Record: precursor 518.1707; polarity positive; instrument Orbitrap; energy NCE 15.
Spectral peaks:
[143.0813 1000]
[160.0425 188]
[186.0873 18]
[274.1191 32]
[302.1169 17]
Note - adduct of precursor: [M+H]+. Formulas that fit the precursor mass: C19H29ClF4N5O3P (+0.3 ppm), C14H29FN9O7PS (+0.4 ppm), C23H27N5O7S (+0.6 ppm); 209 CHNOPSFCl formulas within 5 ppm. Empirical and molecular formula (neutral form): C23H27N5O7S. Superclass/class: Carboxylic acids and derivatives / Amino acids, peptides, and analogues. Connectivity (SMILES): CCN1CCN(C(=O)NC(C(=O)NC2C(=O)N3C2SC(C)(C)C3C(=O)O)c2ccccc2)C(=O)C1=O. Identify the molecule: piperacillin.
